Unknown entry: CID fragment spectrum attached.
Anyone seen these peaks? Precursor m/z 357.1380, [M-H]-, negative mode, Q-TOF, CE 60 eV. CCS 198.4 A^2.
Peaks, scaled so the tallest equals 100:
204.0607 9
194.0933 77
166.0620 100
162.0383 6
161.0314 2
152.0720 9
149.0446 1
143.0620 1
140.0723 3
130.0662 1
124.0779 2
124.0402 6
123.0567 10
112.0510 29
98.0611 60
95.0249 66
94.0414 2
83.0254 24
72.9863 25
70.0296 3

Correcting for [M-H]-, the parent compound comes out at 357.1380 + 1.0073 = 358.1453 Da.
Accurate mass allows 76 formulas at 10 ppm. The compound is C18H22N4O2S (-3.0 ppm, 10 rings plus double bonds).
MS2 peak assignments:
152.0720 C8H10NO2-, loss of C10H11N3S
123.0567 C6H7N2O-, loss of C12H14N2OS
98.0611 C5H8NO-, loss of C13H13N3OS
95.0249 C4H3N2O-, loss of C14H18N2OS
83.0254 C3H3N2O-, loss of C15H18N2OS
Pieces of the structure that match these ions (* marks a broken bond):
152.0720 *C(=O)CCNC(=O)C1CCC1
98.0611 *NC(=O)C1CCC1
83.0254 *NCCC(=O)N*
Compound: 3-(cyclobutylformamido)-N-{5-[(4-methylphenyl)methyl]-1,3,4-thiadiazol-2-yl}propanamide. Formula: C18H22N4O2S. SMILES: Cc1ccc(Cc2nnc(NC(=O)CCNC(=O)C3CCC3)s2)cc1.
